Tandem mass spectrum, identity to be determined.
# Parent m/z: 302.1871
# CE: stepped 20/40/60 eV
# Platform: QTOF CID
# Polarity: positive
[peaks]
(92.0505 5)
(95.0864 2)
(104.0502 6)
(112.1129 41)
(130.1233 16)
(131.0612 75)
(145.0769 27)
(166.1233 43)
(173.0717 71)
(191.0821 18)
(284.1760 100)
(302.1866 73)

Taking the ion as [M+H]+, the neutral mass is 302.1871 - 1.0073 = 301.1798 Da.
Within 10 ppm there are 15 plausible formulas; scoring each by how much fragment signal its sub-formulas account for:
C9H25ClFN7O +1.7 ppm, 57%
C8H25FN7O2P +2.3 ppm, 78%
C17H23N3O2 +2.6 ppm, 100%
C10H20FN9O +7.8 ppm, 53%
Formula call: C17H23N3O2 | +2.6 ppm | RDBE 8
Sub-formulas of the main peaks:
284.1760 C17H22N3O+, loss of water (H2O)
173.0717 C10H9N2O+, loss of C7H15NO
166.1233 C10H16NO+, loss of C7H8N2O
145.0769 C9H9N2+, loss of C8H15NO2
131.0612 C8H7N2+, loss of C9H17NO2
130.1233 C7H16NO+, loss of C10H8N2O
112.1129 C7H14N+, loss of C10H10N2O2
104.0502 C7H6N+, loss of C10H18N2O2
92.0505 C6H6N+, loss of C11H18N2O2
Fragment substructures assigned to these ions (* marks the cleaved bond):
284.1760 *CC1CCCCCN1C(=O)CCc1nc2ccccc2[nH]1
173.0717 *C(=O)CCc1nc2ccccc2[nH]1
166.1233 *CCC(=O)N1CCCCCC1C*
145.0769 *CCc1nc2ccccc2[nH]1
Identity: 3-(1H-1,3-benzodiazol-2-yl)-1-[2-(hydroxymethyl)azepan-1-yl]propan-1-one, C17H23N3O2, structure c1cccc2[nH]c(CCC(=O)N3CCCCCC3CO)nc12.
